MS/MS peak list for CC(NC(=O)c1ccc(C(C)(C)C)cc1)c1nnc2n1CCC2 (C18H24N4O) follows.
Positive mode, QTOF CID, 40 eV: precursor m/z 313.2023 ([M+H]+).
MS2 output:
> 30 % | 161.0967 [C11H13O+]
5–30 % | 110.0716 [C5H8N3+]; 136.0874 [C7H10N3+]; 146.0732
≤ 5 % | 105.0701; 118.0781 [C9H10+]; 133.1017 [C10H13+]; 313.2025 [C18H25N4O+]
